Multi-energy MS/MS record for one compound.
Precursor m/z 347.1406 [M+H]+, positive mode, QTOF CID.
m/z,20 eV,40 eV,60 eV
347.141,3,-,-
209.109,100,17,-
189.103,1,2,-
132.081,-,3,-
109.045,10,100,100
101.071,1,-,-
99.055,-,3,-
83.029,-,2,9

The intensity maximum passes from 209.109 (C11H14FN2O+) at low energy to 109.045 (C7H6F+) at high energy.
Question: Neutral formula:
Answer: C18H19FN2O4
Question: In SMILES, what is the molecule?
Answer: CN(Cc1ccc(F)cc1)C(=O)NCCOc1ccc2c(c1)OCO2
